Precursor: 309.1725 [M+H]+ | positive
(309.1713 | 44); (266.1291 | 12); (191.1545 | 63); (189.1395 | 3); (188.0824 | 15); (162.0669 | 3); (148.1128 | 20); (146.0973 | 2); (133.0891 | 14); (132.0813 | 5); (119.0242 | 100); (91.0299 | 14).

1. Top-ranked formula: C18H20N4O
2. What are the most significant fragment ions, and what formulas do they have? 191.1545 C12H19N2+, 148.1128 C10H14N+, 119.0242 C6H3N2O+
3. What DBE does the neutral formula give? 11
4. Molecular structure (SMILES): Cc1cccc(N2CCN(C(=O)c3c[nH]c(C#N)c3)CC2)c1C
5. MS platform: Bruker timsTOF Pro 2
6. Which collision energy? 20/40/60 eV combined
